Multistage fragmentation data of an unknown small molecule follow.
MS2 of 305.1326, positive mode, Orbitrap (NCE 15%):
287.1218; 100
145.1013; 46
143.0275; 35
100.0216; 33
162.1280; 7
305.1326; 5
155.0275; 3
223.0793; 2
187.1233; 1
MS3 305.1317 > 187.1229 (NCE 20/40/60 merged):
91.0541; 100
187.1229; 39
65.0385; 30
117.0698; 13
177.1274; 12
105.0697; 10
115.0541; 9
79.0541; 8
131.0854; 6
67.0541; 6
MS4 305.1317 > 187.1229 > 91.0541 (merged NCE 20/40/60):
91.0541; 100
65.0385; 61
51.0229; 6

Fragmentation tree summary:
C16H21N2O2S+ -(C4H6O2S)-> C12H15N2+ -(C5H8N2)-> C7H7+
1. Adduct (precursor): [M+H]+
2. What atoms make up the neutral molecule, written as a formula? C16H20N2O2S
3. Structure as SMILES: C(=O)(NCC(C)(O)CCc1ccccc1)Nc1cccs1
